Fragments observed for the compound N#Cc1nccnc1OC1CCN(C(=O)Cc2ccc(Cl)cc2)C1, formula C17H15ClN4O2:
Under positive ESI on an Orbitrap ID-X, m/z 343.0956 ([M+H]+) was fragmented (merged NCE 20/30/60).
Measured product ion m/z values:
strong (>30%): 70.0651 125.0156
medium (5-30%): 191.0928 222.0683 343.0955
